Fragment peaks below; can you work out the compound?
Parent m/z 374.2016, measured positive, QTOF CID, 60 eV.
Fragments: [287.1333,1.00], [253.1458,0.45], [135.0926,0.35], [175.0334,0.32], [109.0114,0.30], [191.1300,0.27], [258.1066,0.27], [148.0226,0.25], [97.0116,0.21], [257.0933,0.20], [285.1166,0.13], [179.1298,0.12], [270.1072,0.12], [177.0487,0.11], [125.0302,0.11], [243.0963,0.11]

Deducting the [M+H]+ adduct from the precursor gives 374.2016 - 1.0073 = 373.1943 Da.
Got 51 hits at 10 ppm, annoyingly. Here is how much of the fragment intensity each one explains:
C19H27N5OS +1.9 ppm, 93%
C18H29ClFN3O2 +2.9 ppm, 57%
C16H25F2N5O3 +4.8 ppm, 54%
C10H26F2N9O2P +7.5 ppm, 58%
C19H24FN5O2 +7.8 ppm, 67%
The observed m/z 109.0114 matches C6H5S+, which is contained in C19H27N5OS and absent from C19H24FN5O2.
The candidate C19H27N5OS wins on explained fragment intensity; error +1.9 ppm, RDBE 9.
Breaking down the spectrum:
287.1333 C15H19N4S+, loss of morpholine (C4H9NO)
285.1166 C15H17N4S+, loss of C4H11NO
258.1066 C14H16N3S+, loss of C5H12N2O
191.1300 C10H15N4+, loss of C9H13NOS
148.0226 C8H6NS+, loss of C11H22N4O
109.0114 C6H5S+, loss of C13H23N5O
97.0116 C5H5S+, loss of C14H23N5O
Solution: N-[2-(morpholin-4-yl)-2-(thiophen-2-yl)ethyl]-6-(piperidin-1-yl)pyrimidin-4-amine (C19H27N5OS), SMILES c1csc(C(CNc2cc(N3CCCCC3)ncn2)N2CCOCC2)c1.
